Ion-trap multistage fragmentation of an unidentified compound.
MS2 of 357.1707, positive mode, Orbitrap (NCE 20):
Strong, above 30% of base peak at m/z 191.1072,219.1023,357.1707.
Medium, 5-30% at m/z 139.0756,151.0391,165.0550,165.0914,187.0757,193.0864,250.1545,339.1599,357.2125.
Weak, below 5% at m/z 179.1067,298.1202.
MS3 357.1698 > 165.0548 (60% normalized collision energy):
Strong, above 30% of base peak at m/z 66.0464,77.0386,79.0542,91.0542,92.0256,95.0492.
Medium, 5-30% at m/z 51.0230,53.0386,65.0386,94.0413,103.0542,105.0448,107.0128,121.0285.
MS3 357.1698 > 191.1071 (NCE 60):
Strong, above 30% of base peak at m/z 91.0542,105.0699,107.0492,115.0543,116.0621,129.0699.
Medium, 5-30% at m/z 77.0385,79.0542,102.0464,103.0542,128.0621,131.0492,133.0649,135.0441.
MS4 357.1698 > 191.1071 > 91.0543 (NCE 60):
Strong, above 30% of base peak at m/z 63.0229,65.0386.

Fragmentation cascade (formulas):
C21H25O5+ -(C12H16O2)-> C9H9O3+
C21H25O5+ -(C9H10O3)-> C12H15O2+ -(C5H8O2)-> C7H7+
Adduct	[M+H]+
Formula	C21H24O5
Class	Stilbenes
Smiles	C=CCc1cc(OC)c(O)c(C(C)C(=O)c2ccc(OC)c(OC)c2)c1
Name	Carinatone
